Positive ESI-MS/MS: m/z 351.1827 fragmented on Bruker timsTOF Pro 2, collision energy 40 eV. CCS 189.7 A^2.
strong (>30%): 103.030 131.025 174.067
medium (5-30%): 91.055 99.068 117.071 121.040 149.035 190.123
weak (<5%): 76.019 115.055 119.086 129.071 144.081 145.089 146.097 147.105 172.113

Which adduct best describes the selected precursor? [M+H]+. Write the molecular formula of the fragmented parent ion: C20H23N4O2+. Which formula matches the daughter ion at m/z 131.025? C7H3N2O+. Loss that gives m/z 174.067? C11H15NO. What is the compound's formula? C20H22N4O2. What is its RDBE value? 12. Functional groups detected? amide, tertiary amine, nitrile, benzene ring, pyridine, morpholine. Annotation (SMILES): CN(CC1OCCN(C)C1c1ccccc1)C(=O)c1ccc(C#N)cn1.
